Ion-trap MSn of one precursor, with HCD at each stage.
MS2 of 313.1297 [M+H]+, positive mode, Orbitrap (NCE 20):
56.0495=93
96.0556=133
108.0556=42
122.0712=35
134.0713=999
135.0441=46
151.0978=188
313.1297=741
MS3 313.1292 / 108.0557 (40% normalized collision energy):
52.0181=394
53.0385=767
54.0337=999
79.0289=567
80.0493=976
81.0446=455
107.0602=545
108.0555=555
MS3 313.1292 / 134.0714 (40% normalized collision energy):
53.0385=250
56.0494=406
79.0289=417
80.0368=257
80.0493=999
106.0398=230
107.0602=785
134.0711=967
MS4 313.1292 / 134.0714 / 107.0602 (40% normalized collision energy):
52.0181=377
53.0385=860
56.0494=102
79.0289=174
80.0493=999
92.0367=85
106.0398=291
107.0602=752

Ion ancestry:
C16H17N4O3+, minus C11H11NO3 gives C5H6N3+
C16H17N4O3+, minus C9H9NO3 gives C7H8N3+, minus CHN gives C6H7N2+
Question: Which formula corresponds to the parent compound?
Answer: C16H16N4O3
Question: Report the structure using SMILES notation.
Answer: O=C(Cc1ccc2c(c1)OCO2)N1CC(Nc2ccncn2)C1
